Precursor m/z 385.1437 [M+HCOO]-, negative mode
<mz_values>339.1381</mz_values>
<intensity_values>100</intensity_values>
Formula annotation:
C16H24N2O4S
Detected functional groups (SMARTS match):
amide, sulfonamide, benzene ring
Translate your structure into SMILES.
O=C(Nc1ccc(S(=O)(=O)NCC2CCCO2)cc1)C(C)(C)C
Instrument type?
Orbitrap ID-X
Collision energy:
15% (normalized)
